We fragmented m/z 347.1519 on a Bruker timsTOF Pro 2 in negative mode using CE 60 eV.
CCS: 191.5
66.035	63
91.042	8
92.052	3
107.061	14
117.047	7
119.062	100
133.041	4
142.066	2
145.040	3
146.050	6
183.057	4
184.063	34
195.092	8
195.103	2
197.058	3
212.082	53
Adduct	[M-H]-
Formula	C20H20N4O2
Fragments	212.082 C12H10N3O-, 119.062 C7H7N2-, 66.035 C4H4N-
Groups	amide, aniline nitrogen, benzene ring
Smiles	NC(=O)CN(Cc1ccccc1)c1cccc(NC(=O)c2ccc[nH]2)c1
